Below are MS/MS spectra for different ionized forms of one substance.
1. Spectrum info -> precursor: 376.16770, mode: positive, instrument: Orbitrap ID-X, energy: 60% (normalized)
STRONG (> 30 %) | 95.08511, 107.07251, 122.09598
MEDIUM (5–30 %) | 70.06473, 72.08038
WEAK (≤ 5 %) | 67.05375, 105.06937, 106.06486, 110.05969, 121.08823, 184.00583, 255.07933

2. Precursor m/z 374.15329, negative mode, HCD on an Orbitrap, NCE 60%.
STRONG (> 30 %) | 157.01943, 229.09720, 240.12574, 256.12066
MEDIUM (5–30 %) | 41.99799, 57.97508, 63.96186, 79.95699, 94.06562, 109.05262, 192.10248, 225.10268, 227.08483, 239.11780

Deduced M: 375.1604 from 376.16770 as [M+H]+, 375.1606 from 374.15329 as [M-H]-.
formula	C19H25N3O3S
fragments	from the [M-H]- precursor, 240.12574 C15H16N2O-; 239.11780 C15H15N2O-; 227.08483 C10H15N2O2S-; 157.01943 C6H7NO2S-; 63.96186 O2S-
smiles	Cc1cccc(NC(=O)c2[nH]c(C)c(S(=O)(=O)N3CCCC3)c2C)c1C
name	N-(2,3-DIMETHYLPHENYL)-3,5-DIMETHYL-4-(PYRROLIDINE-1-SULFONYL)-1H-PYRROLE-2-CARBOXAMIDE
